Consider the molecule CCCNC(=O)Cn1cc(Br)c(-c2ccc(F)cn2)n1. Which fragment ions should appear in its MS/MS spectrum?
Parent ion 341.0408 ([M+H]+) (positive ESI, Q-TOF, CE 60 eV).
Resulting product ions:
(76.019,14)
(94.021,5)
(96.025,90)
(97.032,56)
(104.934,13)
(105.929,4)
(121.033,66)
(123.036,28)
(131.945,17)
(134.040,5)
(135.048,9)
(146.040,9)
(147.035,68)
(147.049,14)
(148.043,100)
(174.046,42)
(175.054,52)
(199.951,38)
(226.962,19)
(253.973,27)
